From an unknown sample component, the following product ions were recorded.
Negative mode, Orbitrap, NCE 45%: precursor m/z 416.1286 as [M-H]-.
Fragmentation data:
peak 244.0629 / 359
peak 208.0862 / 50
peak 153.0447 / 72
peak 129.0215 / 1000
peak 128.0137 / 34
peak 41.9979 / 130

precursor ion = C23H19ClN5O-
formula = C23H20ClN5O
groups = amide, benzene ring, pyridine, pyrazole, aryl chloride
smiles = c12cccnc1c(C=NNC(=O)c1cccc(Cn3nc(C)c(Cl)c3C)c1)ccc2
